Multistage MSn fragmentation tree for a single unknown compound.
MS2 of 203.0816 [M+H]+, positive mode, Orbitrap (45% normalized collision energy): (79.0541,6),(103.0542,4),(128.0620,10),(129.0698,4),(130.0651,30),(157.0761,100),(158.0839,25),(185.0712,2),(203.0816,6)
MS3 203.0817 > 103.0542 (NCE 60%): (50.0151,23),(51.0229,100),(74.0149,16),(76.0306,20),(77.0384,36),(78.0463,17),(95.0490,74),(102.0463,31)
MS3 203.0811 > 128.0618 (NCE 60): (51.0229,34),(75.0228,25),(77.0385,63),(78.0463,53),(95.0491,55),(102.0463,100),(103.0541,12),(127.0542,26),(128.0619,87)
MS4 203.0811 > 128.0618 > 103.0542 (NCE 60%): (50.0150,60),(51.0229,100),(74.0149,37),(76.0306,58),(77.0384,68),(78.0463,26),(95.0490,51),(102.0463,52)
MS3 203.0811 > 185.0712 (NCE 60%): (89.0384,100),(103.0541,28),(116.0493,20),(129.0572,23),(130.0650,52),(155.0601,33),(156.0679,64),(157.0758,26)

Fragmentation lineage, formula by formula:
C11H11N2O2+ -(C3H4N2O2)-> C8H7+
C11H11N2O2+ -(H2O)-> C11H9N2O+
Which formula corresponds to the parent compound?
C11H10N2O2
Canonical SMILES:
O=C(O)Cc1ccc(-n2cccn2)cc1
